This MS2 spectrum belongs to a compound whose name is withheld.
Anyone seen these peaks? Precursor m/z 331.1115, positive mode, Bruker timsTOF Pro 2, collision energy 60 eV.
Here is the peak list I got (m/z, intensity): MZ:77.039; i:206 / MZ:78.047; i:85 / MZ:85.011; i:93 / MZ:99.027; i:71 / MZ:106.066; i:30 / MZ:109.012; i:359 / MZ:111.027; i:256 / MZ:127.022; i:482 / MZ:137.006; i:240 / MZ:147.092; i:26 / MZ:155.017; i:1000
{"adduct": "[M+H]+", "precursor_ion": "C17H19N2O3S+", "fragments": "155.017 C7H7O2S+, 137.006 C7H5OS+, 127.022 C6H7OS+, 111.027 C6H7S+, 109.012 C6H5S+, 85.011 C4H5S+, 78.047 C6H6+, 77.039 C6H5+", "diagnostic_ions": "77.039 = phenyl", "formula": "C17H18N2O3S", "rdbe": "10", "smiles": "Cc1sc(C(=O)O)cc1CN1CCNC(=O)C1c1ccccc1", "name": "5-methyl-4-[(3-oxo-2-phenylpiperazin-1-yl)methyl]thiophene-2-carboxylic acid"}
